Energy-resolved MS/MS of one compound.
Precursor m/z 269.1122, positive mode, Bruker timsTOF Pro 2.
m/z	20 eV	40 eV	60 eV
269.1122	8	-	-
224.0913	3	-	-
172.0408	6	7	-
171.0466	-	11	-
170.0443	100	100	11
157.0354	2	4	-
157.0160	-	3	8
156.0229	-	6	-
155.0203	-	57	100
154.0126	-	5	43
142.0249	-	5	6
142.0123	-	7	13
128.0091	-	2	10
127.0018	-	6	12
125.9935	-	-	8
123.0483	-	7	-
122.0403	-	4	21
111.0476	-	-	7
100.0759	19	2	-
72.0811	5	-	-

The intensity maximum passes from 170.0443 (C8H9FNS+) at low energy to 155.0203 (C7H6FNS+) at high energy.
1. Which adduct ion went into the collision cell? [M+H]+
2. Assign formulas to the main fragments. 170.0443 C8H9FNS+; 155.0203 C7H6FNS+; 154.0126 C7H5FNS+; 142.0123 C6H5FNS+; 128.0091 C6H5FS+; 127.0018 C6H4FS+; 122.0403 C7H5FN+; 100.0759 C5H10NO+
3. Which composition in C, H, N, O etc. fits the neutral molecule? C13H17FN2OS
4. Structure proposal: CSc1ccc(NCC(=O)NCC2CC2)cc1F
